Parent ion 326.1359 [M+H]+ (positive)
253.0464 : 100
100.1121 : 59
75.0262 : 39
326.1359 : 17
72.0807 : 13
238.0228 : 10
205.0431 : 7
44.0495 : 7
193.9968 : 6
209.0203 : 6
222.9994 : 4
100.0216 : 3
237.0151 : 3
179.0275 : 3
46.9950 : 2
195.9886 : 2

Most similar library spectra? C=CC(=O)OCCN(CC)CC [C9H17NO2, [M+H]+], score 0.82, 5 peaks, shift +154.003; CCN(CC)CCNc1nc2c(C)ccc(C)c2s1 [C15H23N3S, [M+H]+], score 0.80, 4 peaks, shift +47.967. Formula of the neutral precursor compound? C15H23N3OS2. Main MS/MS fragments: 253.0464 C11H13N2OS2+, 100.1121 C6H14N+, 72.0807 C4H10N+. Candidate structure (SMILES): CCN(CC)CCOc1nc(SC)nc2sc(C)c(C)c12. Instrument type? Orbitrap ID-X, MSn scans merged into one pseudo-MS2. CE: merged NCE 20/30/40/60.
